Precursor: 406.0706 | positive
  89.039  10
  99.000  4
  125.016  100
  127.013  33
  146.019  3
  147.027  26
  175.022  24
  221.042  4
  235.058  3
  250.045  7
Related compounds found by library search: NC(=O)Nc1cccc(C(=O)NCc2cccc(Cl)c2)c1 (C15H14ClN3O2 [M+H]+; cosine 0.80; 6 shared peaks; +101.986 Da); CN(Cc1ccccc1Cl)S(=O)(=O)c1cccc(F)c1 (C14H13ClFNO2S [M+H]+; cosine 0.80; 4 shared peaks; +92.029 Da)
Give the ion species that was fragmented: [M+H]+
Candidate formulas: C21H7F4N5 (-1.1 ppm), C11H13F5N5O4P (+2.0 ppm), C20H20ClNO2S2 (+2.3 ppm), C15H20ClF4NOS2 (+5.5 ppm), C19H9F2N7S (+6.2 ppm); 212 CHNOPSFCl formulas within 10 ppm
Top-ranked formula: C20H20ClNO2S2
Major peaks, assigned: 175.022 C10H7OS+, 147.027 C9H7S+, 146.019 C9H6S+, 125.016 C7H6Cl+, 89.039 C7H5+
Which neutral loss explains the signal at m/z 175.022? C10H14ClNOS
Are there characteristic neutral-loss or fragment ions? 125.016 = chlorobenzyl
Canonical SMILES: s1c(C(=O)N(CC)Cc2cccc(Cl)c2)c(CS(C)=O)c2ccccc12
MS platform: Bruker timsTOF Pro 2
Collision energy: 60 eV
Collision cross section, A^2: 186.8
